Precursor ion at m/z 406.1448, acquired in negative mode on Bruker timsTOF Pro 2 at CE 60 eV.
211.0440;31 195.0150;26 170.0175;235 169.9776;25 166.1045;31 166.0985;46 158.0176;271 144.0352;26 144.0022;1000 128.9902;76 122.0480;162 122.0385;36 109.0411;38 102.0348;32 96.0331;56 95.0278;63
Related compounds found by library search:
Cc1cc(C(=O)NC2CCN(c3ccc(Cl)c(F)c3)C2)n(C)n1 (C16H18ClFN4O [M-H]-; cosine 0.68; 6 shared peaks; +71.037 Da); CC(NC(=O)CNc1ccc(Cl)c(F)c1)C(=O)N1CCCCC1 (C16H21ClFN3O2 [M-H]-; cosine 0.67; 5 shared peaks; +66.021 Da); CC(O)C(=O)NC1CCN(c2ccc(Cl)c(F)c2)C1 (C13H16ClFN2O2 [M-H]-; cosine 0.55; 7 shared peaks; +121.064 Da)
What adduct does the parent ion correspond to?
[M-H]-
Anyone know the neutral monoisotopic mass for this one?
407.1524
Elemental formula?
C19H23ClFN5O2
Structure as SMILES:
Cc1noc(C2CCN(C(=O)NC3CCN(c4ccc(Cl)c(F)c4)C3)CC2)n1
